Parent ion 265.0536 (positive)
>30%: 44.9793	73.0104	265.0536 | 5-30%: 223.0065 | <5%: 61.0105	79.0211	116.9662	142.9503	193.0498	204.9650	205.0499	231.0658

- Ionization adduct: [M+H]+
- What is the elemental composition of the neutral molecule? C13H12O4S
- Product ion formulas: 231.0658 C13H11O4+, 205.0499 C11H9O4+, 193.0498 C10H9O4+, 73.0104 C3H5S+, 44.9793 CHS+
- What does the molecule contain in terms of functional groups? phenol; thioether; benzene ring
- What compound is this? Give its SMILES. Cc1cc(=O)c2c(O)cc(OCC3CS3)cc2o1
- Annotated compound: HSP27 inhibitor J2
- Instrument: Orbitrap ID-X
- Which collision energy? merged NCE 20/30/60
